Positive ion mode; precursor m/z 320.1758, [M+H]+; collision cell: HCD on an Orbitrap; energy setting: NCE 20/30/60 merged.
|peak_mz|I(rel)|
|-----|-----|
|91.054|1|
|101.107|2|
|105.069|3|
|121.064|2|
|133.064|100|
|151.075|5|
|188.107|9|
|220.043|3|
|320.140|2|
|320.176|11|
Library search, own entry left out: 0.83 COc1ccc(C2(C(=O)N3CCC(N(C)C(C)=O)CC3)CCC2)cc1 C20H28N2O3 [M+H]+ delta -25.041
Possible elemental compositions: C20H21N3O (+0.2 ppm), C12H25N5O3S (+2.2 ppm), C17H22FN3O2 (-3.4 ppm), C15H21F4N3 (+4.3 ppm); 11 CHNOPSFCl formulas within 5 ppm
Candidate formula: C20H21N3O
Fragmentation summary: 188.107 C12H14NO+, 133.064 C9H9O+
Double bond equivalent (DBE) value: 12
Structure, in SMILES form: C(c1ccc2c(c1)CCO2)N1CC(n2c(C)nc3ccccc32)C1
